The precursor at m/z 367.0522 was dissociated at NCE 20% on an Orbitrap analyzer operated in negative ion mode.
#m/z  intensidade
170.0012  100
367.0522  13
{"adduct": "[M-H]-", "neutral_mass": "368.0598", "candidate_formulas": "C15H19Cl2FO5 (+0.3 ppm), C16H17ClN2O4S (-0.8 ppm), C9H16F4N4O3S2 (-1.4 ppm); 87 CHNOPSFCl formulas within 5 ppm", "formula": "C16H17ClN2O4S", "fragments": "170.0012 C7H5ClNO2-", "class": "Benzenesulfonamides", "smiles": "COc1ccc(Cl)cc1C(=O)NCCc1ccc(S(N)(=O)=O)cc1"}
